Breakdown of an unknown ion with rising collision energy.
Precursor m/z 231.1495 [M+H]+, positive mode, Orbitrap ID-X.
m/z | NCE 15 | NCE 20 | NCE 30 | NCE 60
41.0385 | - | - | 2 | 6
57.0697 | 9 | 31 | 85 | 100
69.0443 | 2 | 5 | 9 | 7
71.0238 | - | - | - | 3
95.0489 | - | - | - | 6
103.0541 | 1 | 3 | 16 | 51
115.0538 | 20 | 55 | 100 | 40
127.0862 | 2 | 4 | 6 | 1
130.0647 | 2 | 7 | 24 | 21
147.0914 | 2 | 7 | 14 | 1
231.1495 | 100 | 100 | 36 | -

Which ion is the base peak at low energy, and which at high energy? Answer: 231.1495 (C14H19N2O+) and 57.0697 (C4H9+), respectively.
Which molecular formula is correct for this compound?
C14H18N2O
Elucidated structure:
CC(C)(C)C(=O)N1N=CCC1c1ccccc1
